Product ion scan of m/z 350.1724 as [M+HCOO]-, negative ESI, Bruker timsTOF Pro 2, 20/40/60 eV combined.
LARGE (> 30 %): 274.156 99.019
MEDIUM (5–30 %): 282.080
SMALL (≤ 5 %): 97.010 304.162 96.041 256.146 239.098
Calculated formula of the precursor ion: C17H24N3O5-. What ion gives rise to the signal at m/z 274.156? C15H20N3O2-. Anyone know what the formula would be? C16H23N3O3. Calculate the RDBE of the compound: 7. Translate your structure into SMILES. CC1(c2ccccc2)CCN(C(=O)C(CO)NC(N)=O)CC1.
